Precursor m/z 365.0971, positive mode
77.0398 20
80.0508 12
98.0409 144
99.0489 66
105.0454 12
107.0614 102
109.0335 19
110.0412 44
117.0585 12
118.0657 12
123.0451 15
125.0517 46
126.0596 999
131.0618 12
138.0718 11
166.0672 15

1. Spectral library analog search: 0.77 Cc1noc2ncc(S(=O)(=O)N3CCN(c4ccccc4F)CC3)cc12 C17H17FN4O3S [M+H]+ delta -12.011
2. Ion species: [M+H]+
3. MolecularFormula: C17H17FN2O4S
4. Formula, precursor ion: C17H18FN2O4S+
5. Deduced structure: O=S(=O)(Nc1ccc(F)c(NC(=O)C2CC2)c1)c1cc(C)ccc1O
6. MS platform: Bruker timsTOF Pro 2
7. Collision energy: 60 eV
8. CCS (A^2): 191.7
